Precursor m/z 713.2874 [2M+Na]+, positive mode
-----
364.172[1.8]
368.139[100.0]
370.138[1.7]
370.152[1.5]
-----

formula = C18H20FN3O3
precursor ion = C36H40F2N6NaO6+
instrument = Bruker timsTOF Pro 2
collision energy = 20/40/60 eV combined
ccs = 253.9
